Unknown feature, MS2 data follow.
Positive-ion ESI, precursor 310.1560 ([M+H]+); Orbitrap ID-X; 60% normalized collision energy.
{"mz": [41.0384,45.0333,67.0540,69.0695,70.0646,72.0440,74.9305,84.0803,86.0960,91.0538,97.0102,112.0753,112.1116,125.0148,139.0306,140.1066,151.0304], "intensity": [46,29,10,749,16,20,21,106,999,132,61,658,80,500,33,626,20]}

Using [M+H]+, the arithmetic 310.1560 - 1.0073 gives 309.1487 Da for M.
Mass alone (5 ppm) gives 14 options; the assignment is C17H24ClNO2, error -2.7 ppm, RDBE 6.
Annotated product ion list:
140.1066 C8H14NO+, loss of C9H11ClO
125.0148 C7H6Cl+, loss of C10H19NO2; chlorobenzyl
112.0753 C6H10NO+, loss of C11H15ClO
86.0960 C5H12N+, loss of C12H13ClO2
69.0695 C5H9+, loss of C12H16ClNO2
The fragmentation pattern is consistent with C(CCc1ccc(Cl)cc1)OCCC(=O)N1CCCCC1, formula C17H24ClNO2.
